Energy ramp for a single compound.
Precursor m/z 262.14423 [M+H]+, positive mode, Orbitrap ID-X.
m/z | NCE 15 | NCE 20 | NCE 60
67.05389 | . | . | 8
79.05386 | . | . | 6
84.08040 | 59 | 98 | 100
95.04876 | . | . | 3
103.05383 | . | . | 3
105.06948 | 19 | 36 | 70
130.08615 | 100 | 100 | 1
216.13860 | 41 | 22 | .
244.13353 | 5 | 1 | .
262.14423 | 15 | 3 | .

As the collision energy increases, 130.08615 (C6H12NO2+) gives way to 84.08040 (C5H10N+) as the dominant ion.
fragments	216.13860 C14H18NO+; 130.08615 C6H12NO2+; 105.06948 C8H9+; 84.08040 C5H10N+
formula	C15H19NO3
smiles	Cc1cccc(CC(=O)NC2(C(=O)O)CCCC2)c1
